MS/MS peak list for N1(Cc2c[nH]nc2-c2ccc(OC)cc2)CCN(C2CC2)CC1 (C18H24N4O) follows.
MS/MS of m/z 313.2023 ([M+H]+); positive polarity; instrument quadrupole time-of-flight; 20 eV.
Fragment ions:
127.1235 55
181.1341 9
187.0873 100
199.1445 4
313.2028 17
